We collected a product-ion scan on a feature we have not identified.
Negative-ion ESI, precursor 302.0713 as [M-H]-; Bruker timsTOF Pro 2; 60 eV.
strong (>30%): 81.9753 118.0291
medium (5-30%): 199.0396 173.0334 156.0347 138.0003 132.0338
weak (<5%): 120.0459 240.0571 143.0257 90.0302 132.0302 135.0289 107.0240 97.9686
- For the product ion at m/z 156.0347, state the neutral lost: C9H6O2
- Which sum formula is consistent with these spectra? C13H13N5O2S
- How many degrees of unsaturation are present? 10
- Suggested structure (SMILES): COc1ccc(-c2noc(-c3c(SC)n[nH]c3N)n2)cc1
- Molecule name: 4-[3-(4-methoxyphenyl)-1,2,4-oxadiazol-5-yl]-3-(methylsulfanyl)-1H-pyrazol-5-amine
